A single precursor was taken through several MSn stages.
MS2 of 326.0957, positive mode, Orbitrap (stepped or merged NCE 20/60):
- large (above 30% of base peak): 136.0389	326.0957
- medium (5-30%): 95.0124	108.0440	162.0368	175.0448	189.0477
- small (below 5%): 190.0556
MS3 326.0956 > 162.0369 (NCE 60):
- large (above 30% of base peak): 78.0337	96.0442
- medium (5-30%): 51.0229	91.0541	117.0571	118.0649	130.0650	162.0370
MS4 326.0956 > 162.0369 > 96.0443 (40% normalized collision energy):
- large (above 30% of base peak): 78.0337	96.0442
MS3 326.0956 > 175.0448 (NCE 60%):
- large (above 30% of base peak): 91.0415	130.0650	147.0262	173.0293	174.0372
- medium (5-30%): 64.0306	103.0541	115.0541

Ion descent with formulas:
C17H16N3O2S+ -(C8H8N2O2)-> C9H8NS+
C17H16N3O2S+ -(C7H7N2O2)-> C10H9NS+
Fragmented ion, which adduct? [M+H]+
Which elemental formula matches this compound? C17H15N3O2S
Inferred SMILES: COc1ccc(C(=O)NCc2ccnc(-c3cccs3)c2)cn1
